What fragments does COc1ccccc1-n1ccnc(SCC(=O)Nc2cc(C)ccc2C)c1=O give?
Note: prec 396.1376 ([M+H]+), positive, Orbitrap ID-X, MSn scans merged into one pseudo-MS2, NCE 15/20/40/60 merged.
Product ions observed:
275.0486:99 247.0535:100 219.0587:6 188.0402:4 171.0552:7 160.0630:5 146.0599:58 117.0572:4 111.0439:6 93.0334:15 91.0541:4 65.0385:29
